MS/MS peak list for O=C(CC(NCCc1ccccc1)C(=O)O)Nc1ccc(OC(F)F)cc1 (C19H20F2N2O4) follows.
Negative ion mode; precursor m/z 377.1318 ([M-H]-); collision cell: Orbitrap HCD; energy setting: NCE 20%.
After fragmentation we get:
158.0416:31;
176.0711:7 "C10H10NO2-";
212.0520:16;
218.0815:24 "C12H12NO3-";
256.0419:59;
317.1100:14;
331.1261:4 "C18H17F2N2O2-";
333.1413:3 "C18H19F2N2O2-";
359.1206:6 "C19H17F2N2O3-";
377.1311:100 "C19H19F2N2O4-"
